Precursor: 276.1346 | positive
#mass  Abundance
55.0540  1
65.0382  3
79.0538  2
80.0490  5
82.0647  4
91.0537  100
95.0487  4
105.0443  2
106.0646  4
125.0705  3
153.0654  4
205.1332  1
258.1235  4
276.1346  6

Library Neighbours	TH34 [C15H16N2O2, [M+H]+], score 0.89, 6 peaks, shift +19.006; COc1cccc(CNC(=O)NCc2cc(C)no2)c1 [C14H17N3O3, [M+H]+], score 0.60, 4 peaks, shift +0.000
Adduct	[M+H]+
Neutral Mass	275.1270
Formula	C14H17N3O3
Fragments	258.1235 C14H16N3O2+; 153.0654 C7H9N2O2+; 106.0646 C7H8N+; 95.0487 C6H7O+; 91.0537 C7H7+; 82.0647 C5H8N+; 80.0490 C5H6N+
Neutral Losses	H2O (water) to 258.1235
Smiles	C1C2CCC(C(N)=O)N1C(=O)N2OCc1ccccc1
Instrument	Orbitrap ID-X
Collision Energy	NCE 15/20/60 merged
